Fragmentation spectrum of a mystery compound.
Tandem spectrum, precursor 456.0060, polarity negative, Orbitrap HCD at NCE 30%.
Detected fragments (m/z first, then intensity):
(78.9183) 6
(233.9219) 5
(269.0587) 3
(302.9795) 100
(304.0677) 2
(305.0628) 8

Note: [M-H]- assumed; M = 456.0060 + 1.0073 = 457.0133 Da.
Allowing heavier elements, C17H20BrN3O3S2 fits at +0.7 ppm (RDBE 9).
Candidate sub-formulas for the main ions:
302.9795 C10H12BrN2O2S-, loss of C7H7NOS
233.9219 C6H5BrNO2S-, loss of C11H14N2OS
78.9183 Br-, loss of C17H19N3O3S2; bromide
Fragment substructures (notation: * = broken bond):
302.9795 *N1CCN(S(=O)(=O)c2cccc(Br)c2)CC1
233.9219 *N(*)S(=O)(=O)c1cccc(Br)c1
It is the C17H20BrN3O3S2 compound drawn as CC(NC(=O)N1CCN(S(=O)(=O)c2cccc(Br)c2)CC1)c1cccs1.
